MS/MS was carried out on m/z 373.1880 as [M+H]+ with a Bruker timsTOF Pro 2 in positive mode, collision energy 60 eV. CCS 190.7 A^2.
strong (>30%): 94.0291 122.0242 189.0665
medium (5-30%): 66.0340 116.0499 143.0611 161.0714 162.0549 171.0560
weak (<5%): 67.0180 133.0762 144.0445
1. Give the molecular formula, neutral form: C19H24N4O4
2. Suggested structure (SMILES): Cc1nnc(C2CC(O)CN2C(=O)c2ccnc(OC3CCCCC3)c2)o1
